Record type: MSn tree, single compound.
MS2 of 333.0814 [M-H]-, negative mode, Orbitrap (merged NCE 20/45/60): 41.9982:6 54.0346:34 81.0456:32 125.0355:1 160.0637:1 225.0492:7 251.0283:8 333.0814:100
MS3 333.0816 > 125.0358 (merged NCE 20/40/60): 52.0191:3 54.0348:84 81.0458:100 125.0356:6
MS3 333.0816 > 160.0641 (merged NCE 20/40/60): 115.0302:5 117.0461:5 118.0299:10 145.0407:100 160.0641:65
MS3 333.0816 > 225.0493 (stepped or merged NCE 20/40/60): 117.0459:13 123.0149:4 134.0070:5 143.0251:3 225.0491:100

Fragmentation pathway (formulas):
C18H13N4OS- -(C5H4N2O)-> C13H9N2S-
FORMULA	C18H14N4OS
SMILES	Cn1nccc1C(=O)Nc1ccc(-c2nc3ccccc3s2)cc1
